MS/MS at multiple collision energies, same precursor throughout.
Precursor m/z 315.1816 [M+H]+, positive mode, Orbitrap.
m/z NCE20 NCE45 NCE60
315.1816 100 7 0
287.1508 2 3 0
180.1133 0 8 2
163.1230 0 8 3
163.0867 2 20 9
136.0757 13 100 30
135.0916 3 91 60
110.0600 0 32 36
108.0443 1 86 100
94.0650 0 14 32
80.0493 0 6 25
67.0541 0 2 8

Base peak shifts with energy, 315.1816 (C17H23N4O2+) first, then 108.0443 (C6H6NO+) at the top of the ramp.
FORMULA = C17H22N4O2
SMILES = CCOc1ncccc1CNC(=O)C1CCc2nc(C)[nH]c2C1
